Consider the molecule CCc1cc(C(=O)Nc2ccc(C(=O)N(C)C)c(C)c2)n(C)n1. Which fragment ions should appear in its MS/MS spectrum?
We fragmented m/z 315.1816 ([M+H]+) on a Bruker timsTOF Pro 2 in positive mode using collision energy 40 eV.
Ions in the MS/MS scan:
72.0446 52 C3H6NO+
83.0606 8 C4H7N2+
107.0494 3
111.0918 17 C6H11N2+
117.0334 2 C8H5O+
135.0444 21
137.0713 100 C7H9N2O+
149.1077 8 C9H13N2+
160.0396 15 C9H6NO2+
177.1024 2 C10H13N2O+
205.0976 4 C11H13N2O2+
270.1246 11 C15H16N3O2+
